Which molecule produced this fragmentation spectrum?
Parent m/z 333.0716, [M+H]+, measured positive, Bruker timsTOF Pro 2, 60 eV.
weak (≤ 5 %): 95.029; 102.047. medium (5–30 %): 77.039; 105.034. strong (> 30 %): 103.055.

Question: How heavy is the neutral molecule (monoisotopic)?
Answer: 332.0631
Question: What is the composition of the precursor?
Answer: C16H14FN2O3S+
Question: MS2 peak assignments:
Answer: 77.039 C6H5+
Question: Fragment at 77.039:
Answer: C6H5+
Question: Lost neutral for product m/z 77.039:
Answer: C10H9FN2O3S
Question: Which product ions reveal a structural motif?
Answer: 77.039 = phenyl
Question: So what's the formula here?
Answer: C16H13FN2O3S
Question: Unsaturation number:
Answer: 11
Question: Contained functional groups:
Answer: sulfonamide, benzene ring, aryl fluoride
Question: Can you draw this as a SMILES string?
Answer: O=S(=O)(NCc1ncc(-c2ccccc2)o1)c1ccccc1F
